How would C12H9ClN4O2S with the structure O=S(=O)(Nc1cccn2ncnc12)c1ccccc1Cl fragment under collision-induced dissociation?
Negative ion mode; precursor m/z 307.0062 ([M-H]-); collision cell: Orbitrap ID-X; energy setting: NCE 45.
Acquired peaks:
mz,intensity
77.9648,181
93.0199,74
126.9948,42
131.0356,305
132.0434,529
133.0512,999
207.0665,431
216.0327,59
243.0431,90
271.0284,573
307.0049,144
